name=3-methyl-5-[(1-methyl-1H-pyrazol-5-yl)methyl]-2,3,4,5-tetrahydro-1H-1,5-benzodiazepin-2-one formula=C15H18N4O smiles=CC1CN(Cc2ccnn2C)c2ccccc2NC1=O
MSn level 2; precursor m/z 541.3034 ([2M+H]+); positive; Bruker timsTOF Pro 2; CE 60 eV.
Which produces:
big peaks [>30%]: 95.061 [C5H7N2+]
mid-size peaks [5-30%]: 97.077 [C5H9N2+] / 189.104
small peaks [<5%]: 92.049 [C6H6N+] / 119.061 [C7H7N2+] / 133.077 [C8H9N2+] / 181.111
Ion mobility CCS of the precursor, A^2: 224.6
